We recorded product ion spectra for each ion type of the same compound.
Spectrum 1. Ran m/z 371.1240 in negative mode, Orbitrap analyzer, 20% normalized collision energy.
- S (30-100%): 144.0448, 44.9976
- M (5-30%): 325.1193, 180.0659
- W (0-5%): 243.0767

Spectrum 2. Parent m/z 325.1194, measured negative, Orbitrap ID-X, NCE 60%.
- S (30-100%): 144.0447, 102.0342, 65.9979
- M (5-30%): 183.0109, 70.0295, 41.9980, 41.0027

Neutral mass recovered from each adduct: 326.1258 from 371.1240 as [M+HCOO]-, 326.1267 from 325.1194 as [M-H]-.
1. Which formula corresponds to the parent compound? C18H18N2O4
2. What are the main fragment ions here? from the [M-H]- precursor, 70.0295 C3H4NO-; 65.9979 C3NO-; 41.9980 CNO-; 41.0027 C2HO-
3. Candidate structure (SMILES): CC(O)(CNC(=O)c1cc(-c2ccccc2)on1)Cc1ccco1
